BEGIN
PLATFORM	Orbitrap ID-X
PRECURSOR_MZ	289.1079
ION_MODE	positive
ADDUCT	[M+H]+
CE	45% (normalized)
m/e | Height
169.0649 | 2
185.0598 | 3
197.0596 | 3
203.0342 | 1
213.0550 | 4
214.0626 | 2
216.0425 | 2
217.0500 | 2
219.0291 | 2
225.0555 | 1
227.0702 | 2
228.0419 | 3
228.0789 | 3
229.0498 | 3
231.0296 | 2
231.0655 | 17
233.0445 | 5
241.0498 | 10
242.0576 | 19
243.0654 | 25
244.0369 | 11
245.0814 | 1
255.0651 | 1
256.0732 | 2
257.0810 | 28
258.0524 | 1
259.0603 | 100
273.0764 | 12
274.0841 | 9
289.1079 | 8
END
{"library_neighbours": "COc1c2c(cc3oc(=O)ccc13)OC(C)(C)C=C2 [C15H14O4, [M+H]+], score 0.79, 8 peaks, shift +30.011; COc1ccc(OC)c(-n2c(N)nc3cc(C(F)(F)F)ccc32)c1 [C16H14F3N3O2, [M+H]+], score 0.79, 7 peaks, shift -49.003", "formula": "C16H16O5", "class": "Coumarins and derivatives / Pyranocoumarins", "np_class": "Shikimates and Phenylpropanoids; Coumarins", "name": "Racemosin", "smiles": "COc1c2c(c(OC)c3oc(=O)ccc13)OC(C)(C)C=C2"}
